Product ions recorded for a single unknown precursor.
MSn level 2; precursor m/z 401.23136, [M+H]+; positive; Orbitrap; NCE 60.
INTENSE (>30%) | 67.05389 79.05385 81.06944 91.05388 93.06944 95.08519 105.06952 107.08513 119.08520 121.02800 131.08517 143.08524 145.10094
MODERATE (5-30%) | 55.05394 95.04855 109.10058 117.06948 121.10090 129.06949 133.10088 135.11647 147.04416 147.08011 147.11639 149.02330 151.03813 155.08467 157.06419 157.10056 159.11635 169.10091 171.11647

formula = C24H32O5
class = Lipids and lipid-like molecules > Steroids and steroid derivatives
smiles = CC12CCC(O)CC1CCC1C2CCC2(C)C(c3ccc(=O)oc3)C(O)C3OC132
name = Desacetylcinobufagin
main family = Bufonidae
